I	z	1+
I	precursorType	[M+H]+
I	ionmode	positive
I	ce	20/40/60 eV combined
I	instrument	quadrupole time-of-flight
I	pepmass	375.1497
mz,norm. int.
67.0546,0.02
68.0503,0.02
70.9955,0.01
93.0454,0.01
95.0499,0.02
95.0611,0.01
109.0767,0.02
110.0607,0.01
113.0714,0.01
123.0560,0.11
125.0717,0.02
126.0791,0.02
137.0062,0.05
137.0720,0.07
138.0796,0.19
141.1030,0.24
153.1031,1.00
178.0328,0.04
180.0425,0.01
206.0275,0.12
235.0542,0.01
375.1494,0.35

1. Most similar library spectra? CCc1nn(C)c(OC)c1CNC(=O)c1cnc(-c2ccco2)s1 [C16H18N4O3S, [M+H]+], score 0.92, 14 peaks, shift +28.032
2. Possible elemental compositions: C18H22N4O3S (+3.1 ppm), C12H23N8O2PS (+5.9 ppm), C13H22F4N4O2S (+6.6 ppm); 103 CHNOPSFCl formulas within 10 ppm
3. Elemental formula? C18H22N4O3S
4. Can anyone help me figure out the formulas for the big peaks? 206.0275 C10H8NO2S+; 153.1031 C8H13N2O+; 141.1030 C7H13N2O+; 138.0796 C7H10N2O+; 123.0560 C6H7N2O+
5. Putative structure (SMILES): CCc1nn(C)c(OC)c1CNC(=O)c1sc(-c2ccc(C)o2)nc1C
